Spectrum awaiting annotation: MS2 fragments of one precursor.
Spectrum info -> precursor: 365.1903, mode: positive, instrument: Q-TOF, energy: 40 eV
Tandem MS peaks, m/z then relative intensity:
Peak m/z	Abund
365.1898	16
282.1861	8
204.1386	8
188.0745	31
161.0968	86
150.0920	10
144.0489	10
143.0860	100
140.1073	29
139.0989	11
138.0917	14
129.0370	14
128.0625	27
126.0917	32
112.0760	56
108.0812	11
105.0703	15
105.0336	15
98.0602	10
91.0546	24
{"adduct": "[M+H]+", "formula": "C19H28N2O3S", "smiles": "CC(CCC(=O)N1CCOC2(CCS(=N)(=O)CC2)C1)c1ccccc1"}
